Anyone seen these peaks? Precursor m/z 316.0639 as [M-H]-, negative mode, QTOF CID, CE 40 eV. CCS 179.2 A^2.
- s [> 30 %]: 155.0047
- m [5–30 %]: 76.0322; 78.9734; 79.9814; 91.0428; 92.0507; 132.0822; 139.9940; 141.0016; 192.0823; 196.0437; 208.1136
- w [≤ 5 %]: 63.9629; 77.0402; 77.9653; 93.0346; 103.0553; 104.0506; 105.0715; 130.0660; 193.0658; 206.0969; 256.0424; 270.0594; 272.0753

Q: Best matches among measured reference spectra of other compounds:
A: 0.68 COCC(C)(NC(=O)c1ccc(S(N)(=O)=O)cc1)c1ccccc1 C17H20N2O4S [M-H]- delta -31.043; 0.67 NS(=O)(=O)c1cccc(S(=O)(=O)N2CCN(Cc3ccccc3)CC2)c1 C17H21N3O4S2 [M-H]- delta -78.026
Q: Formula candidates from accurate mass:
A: C11H15F4NO3S (+0.9 ppm), C16H15NO4S (-3.2 ppm), C12H11N7O2S (+5.3 ppm), C12H14F2N3O3P (-9.2 ppm); 57 CHNOPSFCl formulas within 10 ppm
Q: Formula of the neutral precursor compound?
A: C16H15NO4S
Q: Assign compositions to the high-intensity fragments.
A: 196.0437 C9H10NO2S-; 155.0047 C6H5NO2S-; 141.0016 C6H5O2S-; 139.9940 C6H4O2S-; 132.0822 C9H10N-; 79.9814 H2NO2S-; 78.9734 HNO2S-; 76.0322 C6H4-
Q: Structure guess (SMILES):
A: O=C(O)c1ccc(S(=O)(=O)NCC2Cc3ccccc32)cc1
